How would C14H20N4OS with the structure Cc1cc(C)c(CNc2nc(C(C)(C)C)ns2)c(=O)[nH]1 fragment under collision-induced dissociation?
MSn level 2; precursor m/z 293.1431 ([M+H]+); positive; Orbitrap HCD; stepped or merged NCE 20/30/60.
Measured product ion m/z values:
       M/Z  Abundance        Ion
================================
  136.0757        100   C8H10NO+
  108.0805         23    C7H10N+
   93.0570          7     C6H7N+
  293.1436          7 C14H21N4OS+
  158.0749          4  C6H12N3S+
